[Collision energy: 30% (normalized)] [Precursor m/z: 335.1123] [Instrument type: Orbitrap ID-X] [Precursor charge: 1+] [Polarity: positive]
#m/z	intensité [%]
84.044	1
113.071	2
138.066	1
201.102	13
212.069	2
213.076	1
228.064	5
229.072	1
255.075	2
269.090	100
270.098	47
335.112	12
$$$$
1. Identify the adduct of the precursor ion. [M+H]+
2. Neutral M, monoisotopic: 334.1041
3. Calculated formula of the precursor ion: C16H14F3N4O+
4. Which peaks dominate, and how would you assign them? 270.098 C13H13F3N2O+, 269.090 C13H12F3N2O+, 201.102 C12H13N2O+
5. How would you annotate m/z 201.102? C12H13N2O+
6. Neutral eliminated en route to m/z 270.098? C3HN2
7. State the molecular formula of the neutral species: C16H13F3N4O
8. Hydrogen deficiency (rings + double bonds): 11
9. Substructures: nitrile; benzene ring; pyrazole; trifluoromethyl
10. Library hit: BQU57
11. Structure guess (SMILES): Cc1nn(C)c2c1C(c1ccc(C(F)(F)F)cc1)C(C#N)=C(N)O2
